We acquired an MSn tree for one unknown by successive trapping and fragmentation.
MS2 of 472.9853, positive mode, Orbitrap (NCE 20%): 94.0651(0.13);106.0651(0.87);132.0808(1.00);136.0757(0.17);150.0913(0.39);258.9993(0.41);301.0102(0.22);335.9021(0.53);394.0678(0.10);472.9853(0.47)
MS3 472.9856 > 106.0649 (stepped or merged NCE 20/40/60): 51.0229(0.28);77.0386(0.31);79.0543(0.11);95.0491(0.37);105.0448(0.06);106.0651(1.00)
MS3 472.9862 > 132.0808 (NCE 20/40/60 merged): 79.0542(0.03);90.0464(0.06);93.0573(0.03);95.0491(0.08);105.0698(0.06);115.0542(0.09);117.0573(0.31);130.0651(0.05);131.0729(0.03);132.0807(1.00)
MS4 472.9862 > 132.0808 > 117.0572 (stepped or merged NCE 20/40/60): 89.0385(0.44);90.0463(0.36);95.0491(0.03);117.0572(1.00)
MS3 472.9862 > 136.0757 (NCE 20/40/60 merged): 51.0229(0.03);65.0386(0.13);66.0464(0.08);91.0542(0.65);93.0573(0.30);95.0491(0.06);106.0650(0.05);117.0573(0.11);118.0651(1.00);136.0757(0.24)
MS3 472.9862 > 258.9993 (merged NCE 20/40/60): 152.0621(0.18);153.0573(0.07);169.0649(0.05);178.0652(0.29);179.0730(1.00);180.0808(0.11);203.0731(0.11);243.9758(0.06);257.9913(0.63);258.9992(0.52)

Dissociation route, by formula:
C21H19Br2N2O+ -(C14H11Br2NO)-> C7H8N+
C21H19Br2N2O+ -(C12H9Br2NO)-> C9H10N+ -(CH3)-> C8H7N+
C21H19Br2N2O+ -(C13H9Br2N)-> C8H10NO+
C21H19Br2N2O+ -(C8H9BrNO)-> C13H10BrN+
ADDUCT: [M+H]+
FORMULA: C21H18Br2N2O
NAME: P7C3
SMILES: OC(CNc1ccccc1)Cn1c2ccc(Br)cc2c2cc(Br)ccc21
